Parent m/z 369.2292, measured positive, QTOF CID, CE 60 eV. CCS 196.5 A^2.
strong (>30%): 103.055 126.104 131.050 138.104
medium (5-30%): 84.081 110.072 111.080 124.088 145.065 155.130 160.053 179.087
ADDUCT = [M+H]+
NEUTRAL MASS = 368.2212
PRECURSOR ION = C21H29N4O2+
FRAGMENTS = 138.104 C7H12N3+; 131.050 C9H7O+; 126.104 C6H12N3+; 111.080 C7H11O+; 103.055 C8H7+
FORMULA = C21H28N4O2
RDBE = 10
GROUPS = amide, benzene ring
SMILES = CC(C)c1nnc(CNC(=O)C2CC23CC(C)(C)Oc2ccccc23)n1C
